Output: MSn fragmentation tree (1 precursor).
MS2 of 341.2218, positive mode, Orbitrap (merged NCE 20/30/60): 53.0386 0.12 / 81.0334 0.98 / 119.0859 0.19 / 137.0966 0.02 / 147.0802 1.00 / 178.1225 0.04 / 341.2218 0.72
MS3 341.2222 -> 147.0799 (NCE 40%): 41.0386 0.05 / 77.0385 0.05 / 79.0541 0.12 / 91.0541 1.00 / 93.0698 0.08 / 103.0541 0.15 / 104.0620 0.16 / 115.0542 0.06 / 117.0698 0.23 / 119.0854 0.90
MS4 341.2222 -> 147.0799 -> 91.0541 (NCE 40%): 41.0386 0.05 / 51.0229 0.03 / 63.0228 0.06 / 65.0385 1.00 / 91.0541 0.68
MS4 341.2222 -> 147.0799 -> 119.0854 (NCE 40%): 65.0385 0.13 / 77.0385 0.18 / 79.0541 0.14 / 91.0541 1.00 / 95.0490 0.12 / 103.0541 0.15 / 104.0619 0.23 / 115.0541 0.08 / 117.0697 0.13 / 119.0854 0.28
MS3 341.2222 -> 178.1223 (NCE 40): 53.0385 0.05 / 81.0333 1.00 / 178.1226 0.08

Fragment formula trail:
C21H29N2O2+ -(C11H18N2O)-> C10H11O+ -(C3H4O)-> C7H7+
C21H29N2O2+ -(C11H18N2O)-> C10H11O+ -(CO)-> C9H11+
C21H29N2O2+ -(C10H13NO)-> C11H16NO+
{"adduct": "[M+H]+", "formula": "C21H28N2O2", "smiles": "Cc1cc(C)c(C(=O)NCC2CCN(Cc3ccco3)CC2)c(C)c1"}
